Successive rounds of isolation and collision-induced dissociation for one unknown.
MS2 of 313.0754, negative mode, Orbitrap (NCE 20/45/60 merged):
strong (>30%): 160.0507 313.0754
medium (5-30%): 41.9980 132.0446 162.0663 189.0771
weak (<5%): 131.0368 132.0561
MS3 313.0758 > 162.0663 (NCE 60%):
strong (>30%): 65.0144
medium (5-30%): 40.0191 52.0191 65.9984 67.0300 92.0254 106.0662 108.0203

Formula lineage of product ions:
C15H13N4O2S- -(C7H5NOS)-> C8H8N3O-
{"adduct": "[M-H]-", "formula": "C15H14N4O2S", "smiles": "O=C(Cc1cccs1)N1CCc2nc3cc[nH]n3c(=O)c2C1"}
